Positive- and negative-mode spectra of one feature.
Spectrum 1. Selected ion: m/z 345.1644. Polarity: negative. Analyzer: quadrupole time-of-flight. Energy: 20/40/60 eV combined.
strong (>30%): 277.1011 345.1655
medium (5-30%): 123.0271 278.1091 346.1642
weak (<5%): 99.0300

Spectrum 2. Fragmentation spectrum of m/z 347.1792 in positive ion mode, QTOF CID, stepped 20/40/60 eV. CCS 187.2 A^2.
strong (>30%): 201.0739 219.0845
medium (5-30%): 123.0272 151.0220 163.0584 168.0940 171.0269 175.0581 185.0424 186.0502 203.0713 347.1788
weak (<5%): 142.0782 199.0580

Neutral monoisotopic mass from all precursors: 346.1717 from 345.1644 as [M-H]-, 346.1719 from 347.1792 as [M+H]+.
Question: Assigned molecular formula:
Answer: C19H26N2O2S
Question: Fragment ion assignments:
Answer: from the [M-H]- precursor, 278.1091 C14H18N2O2S-; 277.1011 C14H17N2O2S-; 123.0271 C7H7S-
Question: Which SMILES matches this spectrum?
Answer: Cc1ccc(SC2CCCC2)c(C(=O)NC2CCC(=O)N(C)C2)c1
